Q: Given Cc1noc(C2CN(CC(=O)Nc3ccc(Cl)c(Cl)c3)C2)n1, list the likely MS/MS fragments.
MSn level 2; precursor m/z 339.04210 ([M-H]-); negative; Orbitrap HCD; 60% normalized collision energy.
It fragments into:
pic 41.99796 / 0.09 CNO-
pic 109.04032 / 0.05 C5H5N2O-
pic 159.97165 / 1.00
pic 185.95067 / 0.17
pic 228.99318 / 0.11 C9H7Cl2N2O-
